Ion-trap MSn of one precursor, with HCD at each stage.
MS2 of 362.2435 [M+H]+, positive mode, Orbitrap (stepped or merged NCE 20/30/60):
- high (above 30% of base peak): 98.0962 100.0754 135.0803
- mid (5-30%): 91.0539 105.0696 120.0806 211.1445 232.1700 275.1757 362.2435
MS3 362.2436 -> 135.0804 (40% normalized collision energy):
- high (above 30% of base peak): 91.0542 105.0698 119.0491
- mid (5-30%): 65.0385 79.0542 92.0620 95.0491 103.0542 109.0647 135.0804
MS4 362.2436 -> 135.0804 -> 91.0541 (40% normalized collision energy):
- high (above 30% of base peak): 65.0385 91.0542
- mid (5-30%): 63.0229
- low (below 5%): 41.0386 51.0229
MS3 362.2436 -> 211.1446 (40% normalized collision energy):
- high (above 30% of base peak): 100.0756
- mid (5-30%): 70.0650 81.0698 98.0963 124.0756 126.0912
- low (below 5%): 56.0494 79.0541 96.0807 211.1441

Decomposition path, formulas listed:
C20H32N3O3+ -(C11H21N3O2)-> C9H11O+ -(C2H4O)-> C7H7+
C20H32N3O3+ -(C9H13NO)-> C11H19N2O2+
Formula: C20H31N3O3
Smiles: COCc1ccc(CNC(=O)N2CCC(CN3CCOCC3)CC2)cc1
